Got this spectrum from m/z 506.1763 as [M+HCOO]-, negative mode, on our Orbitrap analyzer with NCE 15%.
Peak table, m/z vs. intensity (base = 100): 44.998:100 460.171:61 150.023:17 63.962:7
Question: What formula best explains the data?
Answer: C23H28FN3O4S
Question: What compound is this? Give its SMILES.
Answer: O=C(NCc1ccccc1CS(=O)(=O)N1CCOCC1)N1CCCC1c1ccc(F)cc1
